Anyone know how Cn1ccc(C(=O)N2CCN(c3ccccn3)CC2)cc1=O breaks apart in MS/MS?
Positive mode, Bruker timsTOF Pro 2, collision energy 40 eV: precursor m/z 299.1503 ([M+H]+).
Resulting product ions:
# tall
80.050, 108.045, 121.077, 136.040, 179.083
# medium
78.034, 95.061, 119.061, 162.104, 256.109
# short
107.061, 299.151
CCS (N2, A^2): 168.9
